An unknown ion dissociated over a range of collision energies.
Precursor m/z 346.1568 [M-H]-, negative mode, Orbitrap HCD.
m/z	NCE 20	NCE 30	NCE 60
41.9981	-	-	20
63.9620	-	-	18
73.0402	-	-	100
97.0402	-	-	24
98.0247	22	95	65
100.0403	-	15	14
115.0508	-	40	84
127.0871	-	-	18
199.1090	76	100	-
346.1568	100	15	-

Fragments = 199.1090 C9H15N2O3-; 127.0871 C6H11N2O-; 115.0508 C4H7N2O2-; 100.0403 C4H6NO2-; 98.0247 C4H4NO2-; 97.0402 C4H5N2O-; 41.9981 CNO-
Formula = C18H22FN3O3
Smiles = CC(=O)NC(Cc1c[nH]c2cc(F)ccc12)C(=O)N1CCC(CO)C1
